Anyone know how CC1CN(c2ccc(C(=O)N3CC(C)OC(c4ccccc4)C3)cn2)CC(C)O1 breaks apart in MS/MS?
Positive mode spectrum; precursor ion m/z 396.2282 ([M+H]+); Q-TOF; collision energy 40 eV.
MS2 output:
strong (>30%): 338.1870 [C20H24N3O2+] 163.0875 [C9H11N2O+] 396.2285 [C23H30N3O3+] 378.2182 [C23H28N3O2+]
medium (5-30%): 161.0717 [C9H9N2O+] 203.1185 [C12H15N2O+] 219.1132 [C12H15N2O2+] 221.1290 [C12H17N2O2+] 94.0658 [C6H8N+] 121.0402 [C6H5N2O+]
weak (<5%): 121.0658 [C8H9O+] 204.1117 336.1703 [C20H22N3O2+] 322.1554 [C19H20N3O2+] 136.0762 [C8H10NO+] 84.0447 [C4H6NO+] 176.1078 [C11H14NO+] 281.1292 [C17H17N2O2+] 201.1025 [C12H13N2O+] 133.0773 [C8H9N2+]
Ion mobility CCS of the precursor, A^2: 208.8
